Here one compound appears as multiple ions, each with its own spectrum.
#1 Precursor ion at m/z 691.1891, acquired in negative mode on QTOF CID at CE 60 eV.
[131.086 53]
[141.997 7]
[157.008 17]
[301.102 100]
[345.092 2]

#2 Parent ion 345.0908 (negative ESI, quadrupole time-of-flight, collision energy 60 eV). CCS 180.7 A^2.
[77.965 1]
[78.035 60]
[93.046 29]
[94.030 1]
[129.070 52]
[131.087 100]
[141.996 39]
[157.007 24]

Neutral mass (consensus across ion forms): 346.0982 from 691.1891 as [2M-H]-; 346.0981 from 345.0908 as [M-H]-
Formula	C17H18N2O4S
Fragments	from the [M-H]- precursor, 157.007 C5H5N2O2S-, 141.996 C5H4NO2S-, 131.087 C10H11-, 129.070 C10H9-, 78.035 C5H4N-
Smiles	Cc1cccc(C2CN(S(=O)(=O)c3cccnc3)CC2C(=O)O)c1
Name	rac-(3R,4S)-4-(3-methylphenyl)-1-(pyridine-3-sulfonyl)pyrrolidine-3-carboxylic acid
